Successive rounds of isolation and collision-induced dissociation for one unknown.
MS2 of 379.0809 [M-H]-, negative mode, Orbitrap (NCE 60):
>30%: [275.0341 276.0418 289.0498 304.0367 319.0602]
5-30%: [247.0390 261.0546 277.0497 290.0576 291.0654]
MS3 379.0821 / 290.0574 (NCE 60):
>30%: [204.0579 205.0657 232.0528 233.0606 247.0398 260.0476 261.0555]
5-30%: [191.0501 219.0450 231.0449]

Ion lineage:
C21H15O7-, minus C3H5O3 gives C18H10O4-
Formula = C21H16O7
Smiles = COc1cc2c(O)c3c(c(-c4ccc5c(c4)OCO5)c2cc1OC)C(=O)OC3
Name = Diphyllin
